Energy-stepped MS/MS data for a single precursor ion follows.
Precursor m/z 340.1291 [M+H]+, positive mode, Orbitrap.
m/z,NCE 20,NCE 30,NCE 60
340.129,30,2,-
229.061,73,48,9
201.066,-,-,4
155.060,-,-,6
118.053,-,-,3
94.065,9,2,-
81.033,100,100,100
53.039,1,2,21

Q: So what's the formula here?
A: C18H17N3O4
Q: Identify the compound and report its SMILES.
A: c1cocc1CN(C)C(=O)c1ccc(-n2ncc(C(=O)O)c2C)cc1
